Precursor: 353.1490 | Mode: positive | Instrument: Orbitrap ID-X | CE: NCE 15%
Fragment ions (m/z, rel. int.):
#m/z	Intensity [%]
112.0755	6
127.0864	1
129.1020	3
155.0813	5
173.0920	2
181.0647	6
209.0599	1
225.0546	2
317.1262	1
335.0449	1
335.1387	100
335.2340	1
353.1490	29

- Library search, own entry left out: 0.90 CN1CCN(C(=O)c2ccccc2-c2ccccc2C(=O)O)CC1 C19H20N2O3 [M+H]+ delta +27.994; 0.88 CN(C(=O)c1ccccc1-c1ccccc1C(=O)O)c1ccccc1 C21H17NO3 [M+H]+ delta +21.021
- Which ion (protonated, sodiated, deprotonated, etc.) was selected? [M+H]+
- Candidate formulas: C10H18F2N8O4 (-0.5 ppm), C20H20N2O4 (-1.7 ppm), C14H26Cl2N4O2 (-4.4 ppm); 37 CHNOPSFCl formulas within 5 ppm
- State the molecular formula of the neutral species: C20H20N2O4
- Report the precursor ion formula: C20H21N2O4+
- Neutral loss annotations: H2O (water) to 335.1387
- Detected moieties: carboxylic acid; amide; benzene ring; piperidine
- Predicted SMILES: NC(=O)C1CCN(C(=O)c2ccccc2-c2ccccc2C(=O)O)CC1
